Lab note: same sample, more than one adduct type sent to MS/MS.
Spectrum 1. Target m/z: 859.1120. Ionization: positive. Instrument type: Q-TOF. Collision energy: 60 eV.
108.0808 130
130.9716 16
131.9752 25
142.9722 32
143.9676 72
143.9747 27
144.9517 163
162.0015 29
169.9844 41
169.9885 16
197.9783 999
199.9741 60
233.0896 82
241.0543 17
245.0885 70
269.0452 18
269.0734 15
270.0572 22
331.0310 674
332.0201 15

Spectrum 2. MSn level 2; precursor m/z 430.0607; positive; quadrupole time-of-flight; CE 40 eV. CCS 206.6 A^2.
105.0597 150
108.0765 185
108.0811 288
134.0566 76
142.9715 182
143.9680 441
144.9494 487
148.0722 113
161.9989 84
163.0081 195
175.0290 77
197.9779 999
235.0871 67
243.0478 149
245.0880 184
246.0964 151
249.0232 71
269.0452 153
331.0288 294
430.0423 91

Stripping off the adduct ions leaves 429.0524 from 859.1120 as [2M+H]+, 429.0534 from 430.0607 as [M+H]+.
formula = C18H15ClF3N3O2S
fragments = from the [2M+H]+ precursor, 233.0896 C10H12F3N2O+; 108.0808 C7H10N+
smiles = c1cc(C(=O)NCC(F)(F)F)cc(NCc2cnoc2-c2ccc(Cl)s2)c1C
